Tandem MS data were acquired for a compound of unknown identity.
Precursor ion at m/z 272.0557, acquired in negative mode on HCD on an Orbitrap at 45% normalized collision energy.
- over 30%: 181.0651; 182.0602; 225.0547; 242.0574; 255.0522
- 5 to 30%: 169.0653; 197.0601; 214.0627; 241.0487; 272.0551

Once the [M-H]- adduct is accounted for, M = 272.0557 + 1.0073 = 273.0630 Da.
With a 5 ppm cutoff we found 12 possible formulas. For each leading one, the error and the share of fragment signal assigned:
C12H13F2NO2S -1.9 ppm, 52%
C14H11NO5 -2.7 ppm, 95%
C6H13ClFN5O4 -3.8 ppm, 87%
C6H13ClFN5O4 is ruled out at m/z 255.0522, a fragment that C14H11NO5 explains as C14H9NO4-.
Of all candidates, C14H11NO5 explains the product ions best (-2.7 ppm, RDBE 10).
Which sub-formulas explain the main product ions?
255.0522 C14H9NO4-, loss of HO
242.0574 C14H10O4-, loss of nitric oxide (NO)
241.0487 C14H9O4-, loss of HNO
225.0547 C14H9O3-, loss of HNO2
214.0627 C13H10O3-, loss of CNO2
197.0601 C13H9O2-, loss of CHNO3
181.0651 C13H9O-, loss of CHNO4
169.0653 C12H9O-, loss of C2HNO4
For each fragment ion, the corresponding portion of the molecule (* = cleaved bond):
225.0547 *c1cc(C(=O)c2ccc(C)cc2)cc(O)c1O
214.0627 *c1ccc(C(=O)c2cc(*)c(O)c(O)c2)cc1
Top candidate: Tolcapone, C14H11NO5, SMILES Cc1ccc(C(=O)c2cc(O)c(O)c([N+](=O)[O-])c2)cc1
Caveat: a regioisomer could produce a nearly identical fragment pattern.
